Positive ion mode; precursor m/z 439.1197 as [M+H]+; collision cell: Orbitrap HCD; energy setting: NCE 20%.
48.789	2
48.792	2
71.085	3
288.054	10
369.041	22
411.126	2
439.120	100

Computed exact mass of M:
438.1129
Candidate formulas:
C19H23ClN4O4S (-1.0 ppm), C16H17F2N8O3P (-1.2 ppm), C12H28ClN4O7PS (+4.4 ppm); 144 CHNOPSFCl formulas within 5 ppm
What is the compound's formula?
C19H23ClN4O4S
rdbe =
10
Inferred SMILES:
Cc1nn2c(c1-c1ccc(Cl)c(S(=O)(=O)NCCC(C)C)c1)NC(=O)CCC2=O
